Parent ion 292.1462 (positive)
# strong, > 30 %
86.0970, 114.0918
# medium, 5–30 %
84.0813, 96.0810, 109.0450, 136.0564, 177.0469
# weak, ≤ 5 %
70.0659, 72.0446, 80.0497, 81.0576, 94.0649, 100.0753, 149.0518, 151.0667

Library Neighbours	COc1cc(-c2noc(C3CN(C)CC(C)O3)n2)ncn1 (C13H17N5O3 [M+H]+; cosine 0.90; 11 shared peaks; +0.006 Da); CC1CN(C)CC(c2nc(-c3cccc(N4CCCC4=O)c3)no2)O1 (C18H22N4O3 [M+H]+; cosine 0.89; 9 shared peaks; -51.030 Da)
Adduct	[M+H]+
Formula	C15H18FN3O2
Smiles	Cc1ccc(-c2noc(C3CN(C)CC(C)O3)n2)cc1F
Name	2-[3-(3-fluoro-4-methylphenyl)-1,2,4-oxadiazol-5-yl]-4,6-dimethylmorpholine
Instrument	Bruker timsTOF Pro 2
Collision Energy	40 eV
Ccs	177.4
